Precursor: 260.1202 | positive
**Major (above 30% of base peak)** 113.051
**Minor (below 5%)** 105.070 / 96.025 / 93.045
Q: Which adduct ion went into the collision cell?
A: [M+H]+
Q: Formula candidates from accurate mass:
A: C11H15F2N3O2 (-1.2 ppm), C12H19FNO2P (-3.2 ppm), C14H14FN3O (+3.2 ppm), C11H18FN3OS (-9.8 ppm); 15 CHNOPSFCl formulas within 10 ppm
Q: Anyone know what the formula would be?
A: C14H14FN3O
Q: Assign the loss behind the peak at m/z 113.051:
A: C9H9NO
Q: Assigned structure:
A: CC(NC(=O)Nc1ccncc1F)c1ccccc1
Q: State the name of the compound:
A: 3-(3-fluoropyridin-4-yl)-1-[(1R)-1-phenylethyl]urea
Q: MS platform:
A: Bruker timsTOF Pro 2
Q: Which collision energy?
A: 40 eV
Q: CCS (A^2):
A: 160.9
